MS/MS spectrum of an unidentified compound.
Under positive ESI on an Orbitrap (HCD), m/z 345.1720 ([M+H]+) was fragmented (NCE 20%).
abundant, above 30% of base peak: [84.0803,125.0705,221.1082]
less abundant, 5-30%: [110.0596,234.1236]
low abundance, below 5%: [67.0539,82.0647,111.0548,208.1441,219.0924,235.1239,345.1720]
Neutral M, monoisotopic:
344.1649
Best-matching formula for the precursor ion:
C18H22FN4O2+
Key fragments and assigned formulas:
234.1236 C12H16N3O2+; 221.1082 C12H14FN2O+; 125.0705 C6H9N2O+; 110.0596 C6H8NO+; 84.0803 C5H10N+
Interpret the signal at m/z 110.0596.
C6H8NO+
Determine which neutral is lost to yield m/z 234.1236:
C6H6FN
Are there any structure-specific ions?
84.0803 = tetrahydropyridinium (piperidine type)
What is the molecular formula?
C18H21FN4O2
Determine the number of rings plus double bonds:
10
Which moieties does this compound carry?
urea; benzene ring; piperidine; pyrimidine; aryl fluoride
Give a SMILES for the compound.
c1ccc(NC(=O)N2CCC(Oc3ncc(CC)cn3)CC2)c(F)c1
